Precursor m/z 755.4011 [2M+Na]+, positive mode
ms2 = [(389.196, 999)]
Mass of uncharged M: 366.2056
Based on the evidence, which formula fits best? C21H26N4O2
Peak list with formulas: 389.196 C21H26N4NaO2+
Which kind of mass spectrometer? Bruker timsTOF Pro 2
Collision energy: stepped 20/40/60 eV
Collision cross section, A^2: 270.7
